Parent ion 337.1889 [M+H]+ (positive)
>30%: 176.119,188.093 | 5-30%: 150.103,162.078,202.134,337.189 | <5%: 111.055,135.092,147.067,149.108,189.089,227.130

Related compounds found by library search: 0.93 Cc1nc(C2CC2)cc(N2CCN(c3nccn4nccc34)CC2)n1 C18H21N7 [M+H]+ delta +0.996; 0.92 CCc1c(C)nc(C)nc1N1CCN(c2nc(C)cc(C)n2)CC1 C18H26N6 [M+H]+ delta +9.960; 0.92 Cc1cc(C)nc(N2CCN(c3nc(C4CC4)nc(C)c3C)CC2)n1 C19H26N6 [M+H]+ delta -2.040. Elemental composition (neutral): C17H20N8. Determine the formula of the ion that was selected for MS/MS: C17H21N8+. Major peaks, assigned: 188.093 C9H10N5+; 176.119 C10H14N3+; 162.078 C7H8N5+. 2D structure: Cc1nc2c(c(N3CCN(c4ncnc5nc[nH]c45)CC3)n1)CCC2. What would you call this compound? 6-(4-{2-methyl-5H,6H,7H-cyclopenta[d]pyrimidin-4-yl}piperazin-1-yl)-9H-purine. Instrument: Orbitrap ID-X. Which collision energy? NCE 45.
